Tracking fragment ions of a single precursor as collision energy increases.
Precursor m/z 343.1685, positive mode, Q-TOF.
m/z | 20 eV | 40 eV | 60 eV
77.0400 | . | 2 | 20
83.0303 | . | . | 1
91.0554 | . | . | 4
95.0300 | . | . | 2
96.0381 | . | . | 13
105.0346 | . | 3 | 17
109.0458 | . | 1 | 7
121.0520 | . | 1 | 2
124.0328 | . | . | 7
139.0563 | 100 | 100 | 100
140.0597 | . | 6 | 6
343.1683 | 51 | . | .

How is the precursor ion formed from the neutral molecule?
[M+H]+
Note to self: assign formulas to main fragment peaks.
139.0563 C8H8FO+; 105.0346 C7H5O+; 96.0381 C6H5F+
Chemical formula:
C17H19FN6O
Q: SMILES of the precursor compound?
COc1ccc(CN2CCN(c3ccc4nncn4n3)CC2)cc1F
